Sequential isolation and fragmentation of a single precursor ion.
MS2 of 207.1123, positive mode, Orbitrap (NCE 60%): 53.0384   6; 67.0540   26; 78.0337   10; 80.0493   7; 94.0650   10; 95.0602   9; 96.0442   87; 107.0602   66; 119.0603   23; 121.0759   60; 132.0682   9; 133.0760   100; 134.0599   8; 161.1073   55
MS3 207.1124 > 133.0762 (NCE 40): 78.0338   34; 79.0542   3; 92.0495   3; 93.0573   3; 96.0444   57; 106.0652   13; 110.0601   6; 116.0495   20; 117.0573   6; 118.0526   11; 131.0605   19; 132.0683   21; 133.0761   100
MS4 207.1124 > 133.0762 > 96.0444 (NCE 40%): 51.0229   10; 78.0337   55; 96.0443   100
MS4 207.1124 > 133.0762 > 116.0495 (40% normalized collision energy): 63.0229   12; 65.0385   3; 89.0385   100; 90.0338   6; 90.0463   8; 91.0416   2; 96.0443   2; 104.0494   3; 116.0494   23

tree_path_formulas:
C11H15N2O2+ -(C3H6O2)-> C8H9N2+ -(H3N)-> C8H6N+
{"adduct": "[M+H]+", "formula": "C11H14N2O2", "smiles": "O=C(O)C1CCCN(c2ccccn2)C1"}
